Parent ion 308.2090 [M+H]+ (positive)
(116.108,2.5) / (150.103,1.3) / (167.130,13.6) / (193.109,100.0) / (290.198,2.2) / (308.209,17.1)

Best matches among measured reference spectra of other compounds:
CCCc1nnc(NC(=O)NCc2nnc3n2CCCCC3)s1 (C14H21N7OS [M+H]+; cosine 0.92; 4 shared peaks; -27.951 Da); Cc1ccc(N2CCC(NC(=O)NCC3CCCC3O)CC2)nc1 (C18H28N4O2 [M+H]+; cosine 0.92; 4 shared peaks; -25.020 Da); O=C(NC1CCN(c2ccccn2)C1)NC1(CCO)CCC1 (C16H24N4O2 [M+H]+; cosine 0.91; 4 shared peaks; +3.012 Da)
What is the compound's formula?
C15H25N5O2
What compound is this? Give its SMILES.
Cc1cc(CNC(=O)NCCC2(O)CCC2)nc(N(C)C)n1
Instrument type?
Bruker timsTOF Pro 2
Energy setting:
20 eV
Collision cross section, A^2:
178.6
